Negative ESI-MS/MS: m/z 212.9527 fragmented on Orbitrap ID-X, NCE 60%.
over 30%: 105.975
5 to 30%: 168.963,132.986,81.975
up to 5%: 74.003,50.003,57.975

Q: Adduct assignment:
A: [M-H]-
Q: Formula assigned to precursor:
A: C7H2ClN2O2S-
Q: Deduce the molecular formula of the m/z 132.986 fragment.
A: C6HN2S-
Q: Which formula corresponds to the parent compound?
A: C7H3ClN2O2S
Q: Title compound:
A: 4-CHLOROTHIENO[2,3-D]PYRIMIDINE-6-CARBOXYLIC ACID
Q: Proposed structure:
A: n1cnc(Cl)c2cc(C(=O)O)sc12
